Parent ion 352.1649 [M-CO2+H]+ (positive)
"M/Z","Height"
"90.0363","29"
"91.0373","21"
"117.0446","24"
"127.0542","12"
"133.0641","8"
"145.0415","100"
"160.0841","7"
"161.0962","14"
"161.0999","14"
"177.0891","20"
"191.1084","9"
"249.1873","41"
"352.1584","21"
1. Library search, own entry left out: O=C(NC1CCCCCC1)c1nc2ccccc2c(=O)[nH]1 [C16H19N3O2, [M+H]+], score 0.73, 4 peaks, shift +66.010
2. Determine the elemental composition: C21H21N3O5
3. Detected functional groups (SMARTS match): carboxylic acid, amide, methoxy, benzene ring, pyrazole
4. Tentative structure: COc1cc2c(cc1OC)C(CC(=O)O)N(C(=O)c1cccc3cn[nH]c13)CC2
5. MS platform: Bruker timsTOF Pro 2
6. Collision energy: stepped 20/40/60 eV
7. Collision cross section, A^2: 186.9
